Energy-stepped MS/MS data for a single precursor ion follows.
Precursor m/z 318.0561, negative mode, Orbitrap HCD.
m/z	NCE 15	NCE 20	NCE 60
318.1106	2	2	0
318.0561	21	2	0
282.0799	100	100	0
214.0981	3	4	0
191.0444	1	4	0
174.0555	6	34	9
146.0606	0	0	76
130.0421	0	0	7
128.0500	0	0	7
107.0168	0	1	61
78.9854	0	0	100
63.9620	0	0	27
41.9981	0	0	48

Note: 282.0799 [C13H16NO4S-] is the top peak at low CE, replaced by 78.9854 [CH3O2S-] once the energy is high.
ADDUCT	[M+Cl]-
FRAGMENTS	282.0799 C13H16NO4S-; 174.0555 C10H8NO2-; 146.0606 C9H8NO-; 107.0168 C3H7O2S-; 78.9854 CH3O2S-; 63.9620 O2S-; 41.9981 CNO-
FORMULA	C13H17NO4S
NAME	N-[(1S,2R)-2-hydroxy-2,3-dihydro-1H-inden-1-yl]-2-methanesulfonylpropanamide
SMILES	CC(C(=O)NC1c2ccccc2CC1O)S(C)(=O)=O
